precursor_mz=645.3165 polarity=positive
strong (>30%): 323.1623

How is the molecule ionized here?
[2M+H]+
Neutral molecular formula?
C17H18N6O
MS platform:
Bruker timsTOF Pro 2
CE:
20 eV
Collision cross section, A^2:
237.7
